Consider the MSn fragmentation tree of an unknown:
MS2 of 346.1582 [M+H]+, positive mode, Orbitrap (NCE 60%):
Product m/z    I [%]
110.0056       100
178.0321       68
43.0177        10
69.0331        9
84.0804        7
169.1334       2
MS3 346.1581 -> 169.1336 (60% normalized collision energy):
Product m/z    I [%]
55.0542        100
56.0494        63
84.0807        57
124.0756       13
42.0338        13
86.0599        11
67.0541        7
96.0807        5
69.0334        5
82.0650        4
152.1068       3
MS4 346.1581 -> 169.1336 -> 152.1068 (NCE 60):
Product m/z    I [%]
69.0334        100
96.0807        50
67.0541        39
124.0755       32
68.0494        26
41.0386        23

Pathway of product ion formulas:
C18H24N3O2S+ -(C9H7NOS)-> C9H17N2O+ -(H3N)-> C9H14NO+
Elemental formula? C18H23N3O2S
SMILES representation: Cc1oc(-c2ccsc2)nc1CN1CCC(N2CCCC2=O)CC1
